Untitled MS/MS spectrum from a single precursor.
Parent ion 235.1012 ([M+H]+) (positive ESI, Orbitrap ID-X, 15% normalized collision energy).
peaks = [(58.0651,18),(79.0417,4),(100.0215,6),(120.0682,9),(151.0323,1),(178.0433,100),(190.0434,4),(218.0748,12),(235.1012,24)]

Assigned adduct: [M+H]+. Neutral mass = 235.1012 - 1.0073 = 234.0939 Da.
7 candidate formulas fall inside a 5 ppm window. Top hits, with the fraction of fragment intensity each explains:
C11H14N4S 0.0 ppm, 100%
C5H13F3N4O3 -0.2 ppm, 90%
C10H16ClFN2O +1.7 ppm, 90%
No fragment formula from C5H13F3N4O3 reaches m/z 120.0682, yet C11H14N4S explains it as C7H8N2+.
Fragment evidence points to C11H14N4S; deviation 0.0 ppm, 7 rings plus double bonds.
So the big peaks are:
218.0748 C11H12N3S+, loss of ammonia (H3N)
190.0434 C9H8N3S+, loss of C2H7N
178.0433 C8H8N3S+, loss of C3H7N
120.0682 C7H8N2+, loss of C4H7N2S
100.0215 C4H6NS+, loss of C7H9N3
79.0417 C5H5N+, loss of C6H10N3S
58.0651 C3H8N+, loss of C8H7N3S
Fragment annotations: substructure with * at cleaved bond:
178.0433 *C(=S)NN=C(C)c1ccccn1
120.0682 *N=C(C)c1ccccn1
100.0215 *C(=S)N1CCC1
79.0417 *c1ccccn1
The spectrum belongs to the C11H14N4S compound CC(=NNC(=S)N1CCC1)c1ccccn1.
